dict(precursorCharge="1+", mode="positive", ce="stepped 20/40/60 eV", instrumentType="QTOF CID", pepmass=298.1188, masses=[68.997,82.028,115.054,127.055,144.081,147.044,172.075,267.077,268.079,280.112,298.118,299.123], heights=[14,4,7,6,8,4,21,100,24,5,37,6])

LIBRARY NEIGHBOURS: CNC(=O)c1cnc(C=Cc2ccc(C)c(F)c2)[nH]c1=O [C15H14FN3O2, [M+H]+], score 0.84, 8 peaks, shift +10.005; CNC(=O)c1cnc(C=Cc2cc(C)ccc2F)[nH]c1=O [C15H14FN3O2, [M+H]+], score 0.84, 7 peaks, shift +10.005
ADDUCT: [M+H]+
FORMULA: C16H15N3O3
FRAGMENTS: 280.112 C16H14N3O2+; 267.077 C15H11N2O3+; 127.055 C10H7+; 115.054 C9H7+
GROUPS: amide, benzene ring, pyrimidine
SMILES: CNC(=O)c1cnc(C=Cc2ccc3c(c2)CCO3)[nH]c1=O
